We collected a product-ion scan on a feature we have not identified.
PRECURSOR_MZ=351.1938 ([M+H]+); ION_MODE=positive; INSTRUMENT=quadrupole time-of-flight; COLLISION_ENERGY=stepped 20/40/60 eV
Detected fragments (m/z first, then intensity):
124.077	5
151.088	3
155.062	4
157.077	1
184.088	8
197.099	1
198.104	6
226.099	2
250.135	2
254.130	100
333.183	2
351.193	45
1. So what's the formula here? C19H22N6O
2. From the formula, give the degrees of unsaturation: 12
3. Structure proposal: Cn1cnnc1CC1(O)CCCN(c2ccnc(-c3ccccc3)n2)C1
